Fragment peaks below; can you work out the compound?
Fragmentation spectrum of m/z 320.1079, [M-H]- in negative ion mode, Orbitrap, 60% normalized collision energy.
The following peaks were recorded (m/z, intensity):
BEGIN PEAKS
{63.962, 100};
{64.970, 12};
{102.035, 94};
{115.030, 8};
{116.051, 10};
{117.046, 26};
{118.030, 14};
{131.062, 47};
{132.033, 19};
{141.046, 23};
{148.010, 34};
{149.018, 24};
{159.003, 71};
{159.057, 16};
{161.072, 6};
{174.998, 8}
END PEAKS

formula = C15H19N3O3S
smiles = N#Cc1ccc(S(=O)(=O)N2CCCC3CC32)c(NCCO)c1
